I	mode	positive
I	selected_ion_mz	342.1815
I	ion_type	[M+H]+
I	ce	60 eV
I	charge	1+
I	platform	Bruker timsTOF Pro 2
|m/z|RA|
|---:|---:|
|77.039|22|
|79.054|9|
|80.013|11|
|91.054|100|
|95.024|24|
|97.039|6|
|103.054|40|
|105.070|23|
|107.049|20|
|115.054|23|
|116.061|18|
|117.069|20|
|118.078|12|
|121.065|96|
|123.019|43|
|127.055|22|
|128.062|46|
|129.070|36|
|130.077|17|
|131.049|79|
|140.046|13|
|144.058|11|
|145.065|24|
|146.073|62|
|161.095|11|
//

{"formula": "C19H23N3O3", "smiles": "CCCn1nc(C(=O)NC(c2ccc(OC)cc2)C2CC2)ccc1=O", "name": "N-[cyclopropyl(4-methoxyphenyl)methyl]-6-oxo-1-propyl-1,6-dihydropyridazine-3-carboxamide"}
